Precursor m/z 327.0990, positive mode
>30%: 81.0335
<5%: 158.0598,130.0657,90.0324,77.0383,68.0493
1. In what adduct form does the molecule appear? [M+H]+
2. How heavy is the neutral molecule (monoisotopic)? 326.0903
3. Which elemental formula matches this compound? C17H14N2O5
4. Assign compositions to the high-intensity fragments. 130.0657 C9H8N+, 81.0335 C5H5O+
5. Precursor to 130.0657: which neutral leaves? C8H7NO5
6. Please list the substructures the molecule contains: carboxylic acid, lactam, benzene ring, furan
7. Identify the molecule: 4-[(furan-2-yl)methyl]-1,5-dioxo-1H,2H,3H,3aH,4H,5H-pyrrolo[1,2-a]quinazoline-3a-carboxylic acid
8. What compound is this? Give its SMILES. O=C1c2ccccc2N2C(=O)CCC2(C(=O)O)N1Cc1ccco1
9. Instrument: Bruker timsTOF Pro 2
10. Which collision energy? 60 eV
11. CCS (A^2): 166.6
